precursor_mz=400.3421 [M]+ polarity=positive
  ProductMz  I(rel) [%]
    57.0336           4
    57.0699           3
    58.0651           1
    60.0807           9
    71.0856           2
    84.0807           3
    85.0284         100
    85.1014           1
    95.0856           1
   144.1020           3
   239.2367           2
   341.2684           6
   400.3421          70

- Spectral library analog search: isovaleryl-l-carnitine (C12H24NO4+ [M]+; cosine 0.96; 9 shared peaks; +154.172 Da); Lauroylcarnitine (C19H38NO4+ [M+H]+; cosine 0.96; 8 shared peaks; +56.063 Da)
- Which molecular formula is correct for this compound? C23H46NO4+
- The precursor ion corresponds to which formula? C23H46NO4+
- Main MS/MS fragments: 341.2684 C20H37O4+, 85.0284 C4H5O2+, 60.0807 C3H10N+
- From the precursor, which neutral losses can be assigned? C3H9N (trimethylamine) to 341.2684
- Biosynthetic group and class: Fatty acids; Fatty esters; Fatty acyl carnitines
- Structure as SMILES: CCCCCCCCCCCCCCCC(=O)OC(CC(=O)O)C[N+](C)(C)C
- Compound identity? Palmitoylcarnitine
- Top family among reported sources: Hominidae
- Instrument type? Orbitrap ID-X, MSn scans merged into one pseudo-MS2
- Collision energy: NCE 20/40/45/60 merged
